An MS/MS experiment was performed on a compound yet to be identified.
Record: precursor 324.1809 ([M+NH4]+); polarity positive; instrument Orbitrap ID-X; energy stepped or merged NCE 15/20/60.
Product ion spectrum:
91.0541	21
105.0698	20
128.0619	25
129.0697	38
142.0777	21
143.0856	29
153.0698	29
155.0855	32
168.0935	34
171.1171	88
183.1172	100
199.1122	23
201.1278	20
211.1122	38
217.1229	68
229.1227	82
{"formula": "C17H22O5", "smiles": "C1(COC(C)=O)=CC2OC(=O)C(=C)C2CCC(CO)=CCC1", "name": "Perymeniolide"}
